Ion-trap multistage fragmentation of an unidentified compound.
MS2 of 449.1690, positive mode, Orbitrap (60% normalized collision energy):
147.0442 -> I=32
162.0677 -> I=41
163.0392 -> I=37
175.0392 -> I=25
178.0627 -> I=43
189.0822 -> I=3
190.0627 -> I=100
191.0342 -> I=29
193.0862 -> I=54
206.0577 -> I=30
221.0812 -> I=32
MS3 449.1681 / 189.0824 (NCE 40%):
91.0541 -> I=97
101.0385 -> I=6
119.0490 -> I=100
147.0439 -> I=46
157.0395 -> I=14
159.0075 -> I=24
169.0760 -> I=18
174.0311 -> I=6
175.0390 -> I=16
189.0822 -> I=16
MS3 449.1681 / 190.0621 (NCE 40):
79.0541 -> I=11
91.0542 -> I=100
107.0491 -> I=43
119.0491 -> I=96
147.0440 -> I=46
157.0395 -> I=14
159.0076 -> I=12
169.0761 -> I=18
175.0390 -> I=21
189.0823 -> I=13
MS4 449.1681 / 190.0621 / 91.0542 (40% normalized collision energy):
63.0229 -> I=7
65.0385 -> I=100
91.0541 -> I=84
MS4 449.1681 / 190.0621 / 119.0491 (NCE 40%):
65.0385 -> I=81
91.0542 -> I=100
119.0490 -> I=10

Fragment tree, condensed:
C23H24F3N2O4+, minus C12H14F2O4 gives C11H10FN2+
C23H24F3N2O4+, minus C12H14F3N2O gives C11H10O3+, minus C4H3O3 gives C7H7+
C23H24F3N2O4+, minus C12H14F3N2O gives C11H10O3+, minus C3H3O2 gives C8H7O+
Question: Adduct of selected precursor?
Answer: [M+H]+
Question: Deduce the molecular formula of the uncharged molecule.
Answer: C23H23F3N2O4
Question: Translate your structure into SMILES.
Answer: COc1cc(C=CC(=O)NCCn2c(C(F)(F)F)cc3ccccc32)cc(OC)c1OC
Question: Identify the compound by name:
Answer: TG6-10-1
